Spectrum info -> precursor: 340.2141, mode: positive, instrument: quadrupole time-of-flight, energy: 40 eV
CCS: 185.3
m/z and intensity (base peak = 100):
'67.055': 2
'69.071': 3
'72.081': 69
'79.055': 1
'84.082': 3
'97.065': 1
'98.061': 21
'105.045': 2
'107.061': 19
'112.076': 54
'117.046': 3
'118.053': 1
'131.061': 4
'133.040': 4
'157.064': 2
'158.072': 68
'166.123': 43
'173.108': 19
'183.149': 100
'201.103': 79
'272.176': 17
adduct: [M+H]+
formula: C19H25N5O
name: (1S,3R)-N-[(1H-imidazol-2-yl)(pyridin-3-yl)methyl]-3-(pyrrolidine-1-carbonyl)cyclopentan-1-amine
smiles: O=C(C1CCC(NC(c2cccnc2)c2ncc[nH]2)C1)N1CCCC1
